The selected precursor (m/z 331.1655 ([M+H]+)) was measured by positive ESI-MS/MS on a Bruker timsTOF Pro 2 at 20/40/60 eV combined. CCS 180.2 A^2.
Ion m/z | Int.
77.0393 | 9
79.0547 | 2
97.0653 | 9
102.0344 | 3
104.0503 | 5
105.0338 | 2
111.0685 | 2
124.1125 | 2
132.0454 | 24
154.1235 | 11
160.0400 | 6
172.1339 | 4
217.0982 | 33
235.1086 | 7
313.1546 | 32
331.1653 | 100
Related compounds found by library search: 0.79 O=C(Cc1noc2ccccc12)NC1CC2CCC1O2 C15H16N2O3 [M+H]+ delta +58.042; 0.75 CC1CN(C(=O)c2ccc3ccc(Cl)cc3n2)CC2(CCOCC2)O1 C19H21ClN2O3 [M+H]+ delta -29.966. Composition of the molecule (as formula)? C18H22N2O4. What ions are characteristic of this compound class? 77.0393 = phenyl. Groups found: amide, benzene ring, morpholine. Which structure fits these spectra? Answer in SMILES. CC1CN(C(=O)Cc2noc3ccccc23)CC2(CCOCC2)O1.
